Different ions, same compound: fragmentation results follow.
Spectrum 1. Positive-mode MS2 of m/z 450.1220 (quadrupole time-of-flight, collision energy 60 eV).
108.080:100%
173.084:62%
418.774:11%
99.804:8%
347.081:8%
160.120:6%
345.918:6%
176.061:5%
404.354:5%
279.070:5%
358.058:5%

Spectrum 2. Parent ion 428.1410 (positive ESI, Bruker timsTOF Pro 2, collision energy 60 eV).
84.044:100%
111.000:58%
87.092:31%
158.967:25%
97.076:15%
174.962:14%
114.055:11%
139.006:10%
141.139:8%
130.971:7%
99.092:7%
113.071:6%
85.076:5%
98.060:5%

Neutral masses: 427.1328 from 450.1220 as [M+Na]+, 427.1337 from 428.1410 as [M+H]+.
formula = C19H26ClN3O4S
fragments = from the [M+Na]+ precursor, 108.080 C7H10N+
name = 4-(2-chlorobenzenesulfonyl)-2-[4-(cyclopropylmethyl)piperazine-1-carbonyl]morpholine
smiles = O=C(C1CN(S(=O)(=O)c2ccccc2Cl)CCO1)N1CCN(CC2CC2)CC1
